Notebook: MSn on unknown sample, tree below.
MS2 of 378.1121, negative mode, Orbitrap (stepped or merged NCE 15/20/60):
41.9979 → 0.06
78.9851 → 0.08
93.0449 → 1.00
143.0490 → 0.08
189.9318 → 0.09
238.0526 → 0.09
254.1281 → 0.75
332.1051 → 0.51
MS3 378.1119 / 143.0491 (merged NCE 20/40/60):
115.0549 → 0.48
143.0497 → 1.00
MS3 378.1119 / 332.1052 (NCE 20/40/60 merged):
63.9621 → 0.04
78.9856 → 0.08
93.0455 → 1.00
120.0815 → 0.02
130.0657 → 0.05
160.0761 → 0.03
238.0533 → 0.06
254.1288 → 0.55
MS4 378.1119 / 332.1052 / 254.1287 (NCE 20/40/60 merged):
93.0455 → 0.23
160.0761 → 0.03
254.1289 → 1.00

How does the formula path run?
C17H20N3O5S-, minus CH2O2 gives C16H18N3O3S-, minus CH2O2S gives C15H16N3O-
Question: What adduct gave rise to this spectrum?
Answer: [M+HCOO]-
Question: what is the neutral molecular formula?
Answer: C16H19N3O3S
Question: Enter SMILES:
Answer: Cc1ccc(C)c(N(CC(=O)Nc2cccnc2)S(C)(=O)=O)c1
